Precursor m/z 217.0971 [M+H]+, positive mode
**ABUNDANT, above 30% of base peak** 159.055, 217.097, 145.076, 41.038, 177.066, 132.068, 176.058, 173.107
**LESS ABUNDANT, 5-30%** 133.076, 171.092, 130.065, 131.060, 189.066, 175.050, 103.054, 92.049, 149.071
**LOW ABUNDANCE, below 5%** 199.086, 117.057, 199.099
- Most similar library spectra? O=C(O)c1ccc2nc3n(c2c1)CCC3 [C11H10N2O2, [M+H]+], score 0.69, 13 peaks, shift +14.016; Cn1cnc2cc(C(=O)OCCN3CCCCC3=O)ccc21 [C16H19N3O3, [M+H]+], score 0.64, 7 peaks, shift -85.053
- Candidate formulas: C12H12N2O2 (-0.3 ppm), C7H13ClN6 (+3.7 ppm), C7H15F3N2S (-4.5 ppm); 4 CHNOPSFCl formulas within 5 ppm
- So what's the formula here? C12H12N2O2
- 2D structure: Cc1nc2cc(C(=O)O)ccc2n1C1CC1
- Which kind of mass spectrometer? Orbitrap ID-X
- Energy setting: NCE 45
